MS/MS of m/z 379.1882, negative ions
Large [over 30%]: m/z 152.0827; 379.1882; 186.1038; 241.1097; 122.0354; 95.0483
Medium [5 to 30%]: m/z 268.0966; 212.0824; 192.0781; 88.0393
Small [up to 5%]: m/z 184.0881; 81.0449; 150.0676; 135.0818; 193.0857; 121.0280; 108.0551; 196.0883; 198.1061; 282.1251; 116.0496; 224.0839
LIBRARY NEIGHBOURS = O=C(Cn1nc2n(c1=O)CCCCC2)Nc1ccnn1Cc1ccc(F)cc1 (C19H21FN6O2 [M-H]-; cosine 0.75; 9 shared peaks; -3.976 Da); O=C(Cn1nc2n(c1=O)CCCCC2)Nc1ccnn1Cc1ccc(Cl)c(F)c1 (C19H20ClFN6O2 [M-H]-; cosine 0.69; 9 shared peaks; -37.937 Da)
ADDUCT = [M-H]-
NEUTRAL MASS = 380.1961
CANDIDATE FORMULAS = C20H24N6O2 (-1.6 ppm), C12H26ClFN10O (-2.3 ppm), C22H33ClOS (+3.7 ppm), C17H25FN6O3 (-4.6 ppm); 62 CHNOPSFCl formulas within 10 ppm
FORMULA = C20H24N6O2
FRAGMENTS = 212.0824 C12H10N3O-, 192.0781 C9H10N3O2-, 186.1038 C11H12N3-, 152.0827 C7H10N3O-, 122.0354 C5H4N3O-
SMILES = Cc1cc(NC(=O)Cn2nc3n(c2=O)CCCCC3)n(Cc2ccccc2)n1
INSTRUMENT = Bruker timsTOF Pro 2
COLLISION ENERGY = 40 eV
CCS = 269.7
